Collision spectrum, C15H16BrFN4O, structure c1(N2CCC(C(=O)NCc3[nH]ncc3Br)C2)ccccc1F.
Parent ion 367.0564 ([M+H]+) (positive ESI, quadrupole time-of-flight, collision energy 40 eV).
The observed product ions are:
   Product m/z      INTENSITY            ion
--------------------------------------------
      122.0407            197        C7H5FN+
      124.0564             38        C7H7FN+
      158.9554            244      C4H4BrN2+
      162.0715            118       C10H9FN+
      164.0874            999      C10H11FN+
      174.0713             42       C11H9FN+
      175.9821             30      C4H7BrN3+
      191.0978             52     C11H12FN2+
      192.0822             95     C11H11FNO+
Collision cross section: 179.2
